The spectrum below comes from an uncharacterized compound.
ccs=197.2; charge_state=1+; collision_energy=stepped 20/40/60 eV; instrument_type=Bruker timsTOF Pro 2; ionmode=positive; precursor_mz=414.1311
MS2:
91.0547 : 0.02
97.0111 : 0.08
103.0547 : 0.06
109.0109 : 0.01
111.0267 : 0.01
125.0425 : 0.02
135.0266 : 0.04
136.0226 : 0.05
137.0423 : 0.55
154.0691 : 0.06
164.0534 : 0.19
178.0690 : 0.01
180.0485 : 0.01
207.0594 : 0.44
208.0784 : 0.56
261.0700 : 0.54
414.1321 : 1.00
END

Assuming [M+H]+, what neutral mass results? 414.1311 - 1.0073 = 413.1238 Da.
178 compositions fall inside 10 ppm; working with C21H23N3O2S2 (+1.6 ppm; RDBE 12).
The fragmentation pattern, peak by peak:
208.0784 C11H14NOS+, loss of C10H10N2OS
207.0594 C10H11N2OS+, loss of C11H13NOS
164.0534 C9H10NS+, loss of C12H14N2O2S
154.0691 C8H12NS+, loss of C13H12N2O2S
137.0423 C8H9S+, loss of C13H15N3O2S
136.0226 C7H6NS+, loss of C14H18N2O2S
97.0111 C5H5S+, loss of C16H19N3O2S
Fragmentation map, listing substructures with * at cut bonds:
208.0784 *CCC(=O)N1CCc2sccc2C1C
207.0594 *n1cnc2sc3c(c2c1=O)CCCC3
154.0691 *N1CCc2sccc2C1C
137.0423 *CCc1sccc1C(*)C
We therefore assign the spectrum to c1nc2sc3c(c2c(=O)n1CCC(=O)N1CCc2sccc2C1C)CCCC3, a compound of formula C21H23N3O2S2.
